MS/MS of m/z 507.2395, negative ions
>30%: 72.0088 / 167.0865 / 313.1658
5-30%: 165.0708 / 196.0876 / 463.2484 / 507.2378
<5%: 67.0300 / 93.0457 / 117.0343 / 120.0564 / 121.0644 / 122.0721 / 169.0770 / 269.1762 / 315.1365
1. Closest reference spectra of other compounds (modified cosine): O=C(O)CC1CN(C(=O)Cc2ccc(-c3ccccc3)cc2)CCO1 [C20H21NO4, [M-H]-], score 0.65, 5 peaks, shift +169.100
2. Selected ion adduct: [M-H]-
3. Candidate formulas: C19H32F4N10S (-0.1 ppm), C31H32N4O3 (-1.3 ppm), C22H34FN8O3P (-1.5 ppm), C16H39ClF2N10S2 (+2.1 ppm); 131 CHNOPSFCl formulas within 5 ppm
4. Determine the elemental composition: C31H32N4O3
5. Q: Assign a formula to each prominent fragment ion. 463.2484 C30H31N4O-, 313.1658 C17H21N4O2-, 196.0876 C12H10N3-, 167.0865 C13H11-, 165.0708 C13H9-, 120.0564 C6H6N3-, 93.0457 C5H5N2-, 72.0088 C2H2NO2-
6. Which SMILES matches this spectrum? Cc1cc(Cn2cnc3c2CC(C(=O)O)N(C(=O)C(c2ccccc2)c2ccccc2)C3)ccc1N(C)C
7. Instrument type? Orbitrap ID-X, MSn scans merged into one pseudo-MS2
8. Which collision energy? merged NCE 20/30/40/60
